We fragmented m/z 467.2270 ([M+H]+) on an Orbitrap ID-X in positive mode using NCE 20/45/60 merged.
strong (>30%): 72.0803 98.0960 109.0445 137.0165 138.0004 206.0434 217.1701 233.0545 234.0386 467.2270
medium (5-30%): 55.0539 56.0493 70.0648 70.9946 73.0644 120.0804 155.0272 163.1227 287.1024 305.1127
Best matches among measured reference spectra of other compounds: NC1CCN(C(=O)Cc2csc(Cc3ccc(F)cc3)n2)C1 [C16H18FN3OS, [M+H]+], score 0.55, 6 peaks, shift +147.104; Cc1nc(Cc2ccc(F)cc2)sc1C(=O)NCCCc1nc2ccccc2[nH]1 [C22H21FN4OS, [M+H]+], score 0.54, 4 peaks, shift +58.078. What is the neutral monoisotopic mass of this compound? 466.2203. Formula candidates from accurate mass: C18H35FN6O3S2 (+0.2 ppm), C15H31ClF4N8O2 (+0.6 ppm), C18H35N4O8P (+1.0 ppm), C26H31FN4OS (-1.2 ppm); 98 CHNOPSFCl formulas within 5 ppm. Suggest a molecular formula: C26H31FN4OS. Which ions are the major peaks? 234.0386 C12H9FNOS+; 233.0545 C12H10FN2S+; 217.1701 C14H21N2+. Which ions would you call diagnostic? 109.0445 = fluorobenzyl. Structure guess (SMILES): O=C(Cc1csc(Cc2ccc(F)cc2)n1)NCCCCN1CCN(c2ccccc2)CC1.
